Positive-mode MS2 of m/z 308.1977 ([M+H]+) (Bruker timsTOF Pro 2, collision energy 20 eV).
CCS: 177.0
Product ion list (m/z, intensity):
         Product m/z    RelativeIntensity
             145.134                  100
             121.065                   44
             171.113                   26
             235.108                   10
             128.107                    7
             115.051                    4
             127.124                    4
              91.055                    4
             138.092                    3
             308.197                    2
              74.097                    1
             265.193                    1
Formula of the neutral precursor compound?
C16H25N3O3
Exam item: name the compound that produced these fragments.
N-(butan-2-yl)-3-({[(2-methoxyphenyl)methyl]carbamoyl}amino)propanamide
Proposed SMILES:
CCC(C)NC(=O)CCNC(=O)NCc1ccccc1OC
